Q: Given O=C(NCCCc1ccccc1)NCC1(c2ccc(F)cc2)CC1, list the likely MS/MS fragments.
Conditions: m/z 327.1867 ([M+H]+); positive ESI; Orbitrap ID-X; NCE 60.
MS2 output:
strong (>30%): 109.0445 [C7H6F+] 149.0759 [C10H10F+] 166.1025 [C10H13FN+]
medium (5-30%): 70.0648 [C4H8N+] 91.0539 [C7H7+] 124.0554 129.0696 [C10H9+] 137.0633 [C8H8FN+]
weak (<5%): 44.0493 [C2H6N+] 97.0444 [C6H6F+] 117.0696 [C9H9+] 118.0647 [C8H8N+] 121.0445 [C8H6F+] 123.0601 [C8H8F+] 134.0524 [C9H7F+] 138.0712 [C8H9FN+] 147.0602 [C10H8F+]
